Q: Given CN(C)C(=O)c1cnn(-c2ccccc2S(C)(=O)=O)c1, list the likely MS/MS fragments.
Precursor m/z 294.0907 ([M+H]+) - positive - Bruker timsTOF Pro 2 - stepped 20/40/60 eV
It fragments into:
(294.0915,100),(249.0337,54),(72.0449,39),(171.0564,28),(143.0377,22),(170.0483,17),(114.0475,12),(159.0324,9),(222.0225,8),(214.0983,8),(142.0534,7),(77.0391,5)
Ion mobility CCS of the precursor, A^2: 162.0
